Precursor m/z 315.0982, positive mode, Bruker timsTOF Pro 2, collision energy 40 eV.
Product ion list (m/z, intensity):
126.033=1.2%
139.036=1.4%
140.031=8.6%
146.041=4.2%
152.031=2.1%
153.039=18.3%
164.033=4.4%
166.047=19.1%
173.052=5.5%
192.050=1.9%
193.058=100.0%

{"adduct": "[M+H]+", "neutral_mass": "314.0901", "precursor_ion": "C14H17F2N2O2S+", "fragments": "193.058 C10H7F2N2+", "formula": "C14H16F2N2O2S", "rdbe": "7", "groups": "benzene ring, pyrazole, aryl fluoride", "smiles": "CC(C)CS(=O)(=O)Cc1ccn(-c2ccc(F)cc2F)n1", "name": "1-(2,4-difluorophenyl)-3-[(2-methylpropanesulfonyl)methyl]-1H-pyrazole"}
